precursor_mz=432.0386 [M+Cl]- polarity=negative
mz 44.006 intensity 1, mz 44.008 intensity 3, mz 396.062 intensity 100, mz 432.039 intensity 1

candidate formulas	C12H9F2N9O5 (-0.7 ppm), C16H22Cl2FNO3S (+2.6 ppm), C17H14F3N3O3S (-4.0 ppm); 98 CHNOPSFCl formulas within 5 ppm
formula	C17H14F3N3O3S
precursor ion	C17H14ClF3N3O3S-
fragments	396.062 C17H13F3N3O3S-
groups	methoxy, sulfonamide, benzene ring, pyrazole, aryl fluoride
smiles	COc1ccc(-c2cc(C(F)F)nn2-c2ccc(S(N)(=O)=O)cc2)cc1F
name	Deracoxib
instrument	Orbitrap ID-X
collision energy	15% (normalized)
